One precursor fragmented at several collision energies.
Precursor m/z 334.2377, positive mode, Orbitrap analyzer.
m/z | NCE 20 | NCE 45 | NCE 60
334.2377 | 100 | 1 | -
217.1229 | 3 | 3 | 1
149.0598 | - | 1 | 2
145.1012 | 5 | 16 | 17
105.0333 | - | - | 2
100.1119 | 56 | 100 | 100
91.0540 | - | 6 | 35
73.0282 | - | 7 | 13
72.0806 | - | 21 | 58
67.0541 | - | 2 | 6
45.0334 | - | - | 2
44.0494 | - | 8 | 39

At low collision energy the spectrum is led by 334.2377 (C20H32NO3+); at high energy, 100.1119 (C6H14N+) takes over.
Adduct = [M+H]+
Formula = C20H31NO3
Smiles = C(COCCN(CC)CC)OC(=O)C1(c2ccccc2)CCCC1
Name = carbetapentane
